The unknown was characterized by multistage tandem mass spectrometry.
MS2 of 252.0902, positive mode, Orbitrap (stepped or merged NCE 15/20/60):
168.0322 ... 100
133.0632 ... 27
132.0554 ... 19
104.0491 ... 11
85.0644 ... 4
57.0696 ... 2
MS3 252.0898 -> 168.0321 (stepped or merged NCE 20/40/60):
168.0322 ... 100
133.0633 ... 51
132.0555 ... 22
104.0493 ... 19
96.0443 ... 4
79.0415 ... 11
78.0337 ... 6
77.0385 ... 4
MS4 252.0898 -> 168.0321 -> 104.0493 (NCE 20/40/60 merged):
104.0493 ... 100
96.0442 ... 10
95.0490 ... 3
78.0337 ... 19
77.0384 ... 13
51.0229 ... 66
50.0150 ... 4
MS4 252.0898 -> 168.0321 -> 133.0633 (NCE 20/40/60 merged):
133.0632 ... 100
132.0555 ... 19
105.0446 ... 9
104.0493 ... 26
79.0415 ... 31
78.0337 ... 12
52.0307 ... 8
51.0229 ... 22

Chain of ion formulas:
C12H15ClN3O+ -(C5H8O)-> C7H7ClN3+ -(Cl)-> C7H7N3+
1. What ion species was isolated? [M+H]+
2. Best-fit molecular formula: C12H14ClN3O
3. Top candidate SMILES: ClCc1nn(C2CCOCC2)c2ncccc12
